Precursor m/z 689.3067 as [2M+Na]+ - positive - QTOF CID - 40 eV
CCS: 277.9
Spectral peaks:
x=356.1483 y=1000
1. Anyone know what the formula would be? C19H19N5O
2. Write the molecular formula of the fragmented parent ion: C38H38N10NaO2+
